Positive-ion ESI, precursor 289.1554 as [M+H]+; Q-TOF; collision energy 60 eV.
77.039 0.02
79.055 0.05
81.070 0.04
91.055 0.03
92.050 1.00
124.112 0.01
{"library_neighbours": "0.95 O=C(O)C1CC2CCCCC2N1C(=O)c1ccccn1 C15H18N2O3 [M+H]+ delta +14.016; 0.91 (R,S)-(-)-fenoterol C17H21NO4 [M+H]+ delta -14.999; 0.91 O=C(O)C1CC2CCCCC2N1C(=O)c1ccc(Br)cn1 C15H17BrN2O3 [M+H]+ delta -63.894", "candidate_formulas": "C8H22ClFN6O2 (+1.5 ppm), C16H20N2O3 (+2.5 ppm), C13H24ClF3O (+4.7 ppm), C10H21N6O2P (+6.1 ppm), C16H23ClF2 (+8.6 ppm); 20 CHNOPSFCl formulas within 10 ppm", "formula": "C16H20N2O3", "name": "1-(6-methylpyridine-2-carbonyl)-octahydro-1H-indole-2-carboxylic acid", "smiles": "Cc1cccc(C(=O)N2C(C(=O)O)CC3CCCCC32)n1"}
